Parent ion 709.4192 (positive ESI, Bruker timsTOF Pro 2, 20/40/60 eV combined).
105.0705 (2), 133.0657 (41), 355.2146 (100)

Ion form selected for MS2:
[2M+H]+
Molecular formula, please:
C20H26N4O2
Degrees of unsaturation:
10
What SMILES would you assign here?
COCc1n[nH]c(C2CN(C(=O)c3c(C)cccc3C)CC2C2CC2)n1
